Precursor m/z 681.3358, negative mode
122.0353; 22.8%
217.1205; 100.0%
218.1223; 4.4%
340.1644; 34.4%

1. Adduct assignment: [2M-H]-
2. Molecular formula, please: C15H19N9O
3. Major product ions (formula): 340.1644 C15H18N9O-; 217.1205 C10H13N6-; 122.0353 C5H4N3O-
4. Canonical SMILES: Cn1ncc2c(N3CCN(C(=O)NCc4cc[nH]n4)CC3)ncnc21
5. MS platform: Bruker timsTOF Pro 2
6. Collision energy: 40 eV
7. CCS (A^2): 243.9
